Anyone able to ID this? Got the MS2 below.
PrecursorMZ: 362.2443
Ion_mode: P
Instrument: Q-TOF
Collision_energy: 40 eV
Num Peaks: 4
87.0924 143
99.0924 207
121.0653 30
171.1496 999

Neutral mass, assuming [M+H]+: 362.2443 - 1.0073 = 361.2370 Da.
Exam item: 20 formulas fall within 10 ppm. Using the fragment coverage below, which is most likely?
C13H31N9OS -0.6 ppm, 100%
C20H31N3O3 +1.3 ppm, 100%
C18H28FN7 -5.5 ppm, 100%
C16H27N9O +8.8 ppm, 100%
Coverage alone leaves C20H31N3O3 and C18H28FN7 tied. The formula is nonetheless C20H31N3O3 (+1.3 ppm, RDBE 7).
Fragment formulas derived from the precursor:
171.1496 C9H19N2O+, loss of C11H13NO2
121.0653 C8H9O+, loss of C12H23N3O2
99.0924 C5H11N2+, loss of C15H21NO3
87.0924 C4H11N2+, loss of C16H21NO3
Substructure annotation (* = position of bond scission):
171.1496 *N1CCN(C2CCOCC2)CC1
121.0653 *Cc1cccc(OC)c1
87.0924 *N1CCN(*)CC1
The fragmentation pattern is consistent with C1CN(C2CCOCC2)CCN1C(=O)NC(C)Cc1cccc(OC)c1, formula C20H31N3O3.
Because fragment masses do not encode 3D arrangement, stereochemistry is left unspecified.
